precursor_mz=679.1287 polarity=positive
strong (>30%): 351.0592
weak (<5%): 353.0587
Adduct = [2M+Na]+
Neutral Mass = 328.0693
Formula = C14H14F2N2O3S
Precursor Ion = C28H28F4N4NaO6S2+
Instrument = Bruker timsTOF Pro 2
Collision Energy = 20/40/60 eV combined
Ccs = 230.7
